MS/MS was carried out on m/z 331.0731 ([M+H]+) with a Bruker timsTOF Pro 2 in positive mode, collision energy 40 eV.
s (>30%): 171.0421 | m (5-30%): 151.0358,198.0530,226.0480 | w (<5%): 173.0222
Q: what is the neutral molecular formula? C14H13F3N2O2S
Connectivity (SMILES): CC(SCc1coc(-c2ccc(C(F)(F)F)cc2)n1)C(N)=O
